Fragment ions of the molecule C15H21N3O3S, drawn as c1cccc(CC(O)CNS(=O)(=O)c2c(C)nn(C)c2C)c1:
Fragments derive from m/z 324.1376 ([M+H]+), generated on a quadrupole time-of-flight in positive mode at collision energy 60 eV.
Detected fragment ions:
66.0341;6%, 70.0659;6%, 77.0389;5% = C6H5+, 82.0651;15%, 91.0546;50% = C7H7+, 94.0657;24% = C6H8N+, 95.0607;28% = C5H7N2+, 109.0765;100% = C6H9N2+, 110.0840;98% = C6H10N2+, 111.0918;48% = C6H11N2+, 115.0544;15% = C9H7+, 117.0701;8% = C9H9+, 125.0717;15%, 171.0234;5%, 173.0386;6%, 188.0484;5% = C6H10N3O2S+
